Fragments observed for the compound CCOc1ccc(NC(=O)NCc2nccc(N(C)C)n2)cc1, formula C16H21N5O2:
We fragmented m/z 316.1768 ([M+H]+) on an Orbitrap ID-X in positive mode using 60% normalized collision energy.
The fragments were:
179.093   31 = C8H11N4O+, 153.113   100 = C7H13N4+, 136.087   47 = C7H10N3+, 135.044   36 = C8H7O2+, 125.059   2, 124.087   34 = C6H10N3+, 108.044   3 = C6H6NO+, 95.049   3 = C6H7O+, 93.045   8 = C5H5N2+, 82.065   6 = C5H8N+
70.065   10, 44.050   14 = C2H6N+
